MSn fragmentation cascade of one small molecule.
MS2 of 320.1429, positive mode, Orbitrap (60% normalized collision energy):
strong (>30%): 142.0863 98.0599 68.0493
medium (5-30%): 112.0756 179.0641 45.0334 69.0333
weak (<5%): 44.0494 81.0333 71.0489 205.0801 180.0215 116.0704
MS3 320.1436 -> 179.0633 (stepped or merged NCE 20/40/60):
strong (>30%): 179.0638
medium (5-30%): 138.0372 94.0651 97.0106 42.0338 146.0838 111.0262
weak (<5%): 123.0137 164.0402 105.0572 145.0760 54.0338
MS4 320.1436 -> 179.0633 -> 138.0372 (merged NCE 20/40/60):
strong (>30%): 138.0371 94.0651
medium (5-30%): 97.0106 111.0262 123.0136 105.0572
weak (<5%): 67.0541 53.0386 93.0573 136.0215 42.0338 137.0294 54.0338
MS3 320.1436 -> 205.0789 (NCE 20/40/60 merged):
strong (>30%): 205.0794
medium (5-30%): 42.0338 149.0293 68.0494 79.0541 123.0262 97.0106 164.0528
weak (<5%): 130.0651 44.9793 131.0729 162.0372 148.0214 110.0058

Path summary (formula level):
C16H22N3O2S+ -(C7H11NO2)-> C9H11N2S+ -(C2H3N)-> C7H8NS+
C16H22N3O2S+ -(C5H9NO2)-> C11H13N2S+
Which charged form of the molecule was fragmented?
[M+H]+
Which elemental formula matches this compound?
C16H21N3O2S
Top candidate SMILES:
Cc1nn(CCNC(=O)C2CCOC2)c(C)c1-c1cccs1
